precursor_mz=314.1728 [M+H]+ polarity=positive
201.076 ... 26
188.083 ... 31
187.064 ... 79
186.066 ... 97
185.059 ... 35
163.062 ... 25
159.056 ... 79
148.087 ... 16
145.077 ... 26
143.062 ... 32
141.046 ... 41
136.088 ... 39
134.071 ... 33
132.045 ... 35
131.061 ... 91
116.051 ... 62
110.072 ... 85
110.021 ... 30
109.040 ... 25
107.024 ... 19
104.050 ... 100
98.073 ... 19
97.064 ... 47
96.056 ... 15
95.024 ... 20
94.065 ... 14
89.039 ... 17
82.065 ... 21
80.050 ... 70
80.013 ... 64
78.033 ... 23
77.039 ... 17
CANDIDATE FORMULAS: C12H28FN3OS2 (-0.8 ppm), C15H19N7O (+1.3 ppm), C13H24N5O2P (-4.0 ppm), C14H24ClN5O (-4.5 ppm), C9H24ClN7O3 (+8.3 ppm); 28 CHNOPSFCl formulas within 10 ppm
FORMULA: C15H19N7O
FRAGMENTS: 187.064 C9H7N4O+; 186.066 C10H8N3O+; 131.061 C8H7N2+; 110.072 C5H8N3+; 80.050 C5H6N+
SMILES: Cc1noc2ncnc(N3CCC(Cc4nncn4C)CC3)c12
INSTRUMENT: Bruker timsTOF Pro 2
COLLISION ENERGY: 60 eV
CCS: 167.2
